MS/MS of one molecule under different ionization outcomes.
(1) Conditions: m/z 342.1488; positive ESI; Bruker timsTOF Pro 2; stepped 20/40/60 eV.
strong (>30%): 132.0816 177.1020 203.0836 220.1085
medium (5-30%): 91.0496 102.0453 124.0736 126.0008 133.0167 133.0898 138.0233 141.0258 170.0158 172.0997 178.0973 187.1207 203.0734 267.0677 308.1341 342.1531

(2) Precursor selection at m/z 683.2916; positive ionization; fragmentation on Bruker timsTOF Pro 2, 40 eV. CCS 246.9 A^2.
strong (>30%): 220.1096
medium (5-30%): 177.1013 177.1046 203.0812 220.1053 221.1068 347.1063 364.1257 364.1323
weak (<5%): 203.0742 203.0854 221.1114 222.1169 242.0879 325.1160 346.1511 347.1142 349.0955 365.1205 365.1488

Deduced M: 341.1415 from 342.1488 as [M+H]+; 341.1422 from 683.2916 as [2M+H]+.
FORMULA	C15H23N3O4S
FRAGMENTS	from the [M+H]+ precursor, 220.1085 C11H14N3O2+, 177.1020 C10H13N2O+, 133.0898 C9H11N+, 132.0816 C9H10N+, 102.0453 C8H6+
SMILES	CC(Nc1ccc(CS(=O)(=O)C(C)(C)C)cc1)C(=O)NC(N)=O
